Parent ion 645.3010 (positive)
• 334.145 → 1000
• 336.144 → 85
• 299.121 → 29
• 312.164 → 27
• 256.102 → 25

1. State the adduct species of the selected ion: [2M+Na]+
2. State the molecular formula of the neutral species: C16H25NO3S
3. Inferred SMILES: Cc1cccc(C(=O)N(CCS(C)(=O)=O)C(C)(C)C)c1C
4. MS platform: Bruker timsTOF Pro 2
5. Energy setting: 20 eV
6. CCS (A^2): 247.0
